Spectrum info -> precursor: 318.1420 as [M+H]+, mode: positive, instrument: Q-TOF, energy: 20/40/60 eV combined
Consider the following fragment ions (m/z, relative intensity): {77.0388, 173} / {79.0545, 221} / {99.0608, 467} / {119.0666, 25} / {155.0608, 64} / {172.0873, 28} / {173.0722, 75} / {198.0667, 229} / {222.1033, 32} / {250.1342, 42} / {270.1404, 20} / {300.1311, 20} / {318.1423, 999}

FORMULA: C17H17F2N3O
SMILES: C1CCC(C(=O)Nc2ccc(-c3ccccc3)nn2)(C(F)F)C1
NAME: 1-(difluoromethyl)-N-(6-phenylpyridazin-3-yl)cyclopentane-1-carboxamide
